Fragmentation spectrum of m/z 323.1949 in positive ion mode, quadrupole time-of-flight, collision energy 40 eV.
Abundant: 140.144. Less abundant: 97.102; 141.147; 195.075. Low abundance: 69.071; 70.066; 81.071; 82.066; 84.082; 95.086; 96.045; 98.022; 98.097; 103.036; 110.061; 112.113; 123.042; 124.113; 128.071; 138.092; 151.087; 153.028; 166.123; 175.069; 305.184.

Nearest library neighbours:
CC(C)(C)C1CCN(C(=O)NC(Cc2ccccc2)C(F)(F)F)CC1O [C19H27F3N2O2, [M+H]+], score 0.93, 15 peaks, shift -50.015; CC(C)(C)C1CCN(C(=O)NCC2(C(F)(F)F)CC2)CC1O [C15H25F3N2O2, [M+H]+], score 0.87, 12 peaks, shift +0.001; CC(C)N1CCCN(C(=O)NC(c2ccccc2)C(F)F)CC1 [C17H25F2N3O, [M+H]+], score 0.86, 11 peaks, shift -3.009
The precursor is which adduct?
[M+H]+
What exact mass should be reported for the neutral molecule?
322.1868
From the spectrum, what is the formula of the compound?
C15H25F3N2O2
Substructure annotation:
alcohol; urea; piperidine; trifluoromethyl
Proposed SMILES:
CC(C)(C)C1CCN(C(=O)NC(C2CC2)C(F)(F)F)CC1O
Assigned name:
4-tert-butyl-N-(1-cyclopropyl-2,2,2-trifluoroethyl)-3-hydroxypiperidine-1-carboxamide
